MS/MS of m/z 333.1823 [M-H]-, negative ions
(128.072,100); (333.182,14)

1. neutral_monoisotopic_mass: 334.1893
2. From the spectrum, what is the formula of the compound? C18H26N2O4
3. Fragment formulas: 128.072 C6H10NO2-
4. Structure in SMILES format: CC(C)c1ccccc1OCCNC(=O)N1CCCC(C(=O)O)C1
5. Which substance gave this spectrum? (3S)-1-({2-[2-(propan-2-yl)phenoxy]ethyl}carbamoyl)piperidine-3-carboxylic acid
6. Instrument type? Bruker timsTOF Pro 2
7. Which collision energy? 20 eV
8. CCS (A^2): 187.6
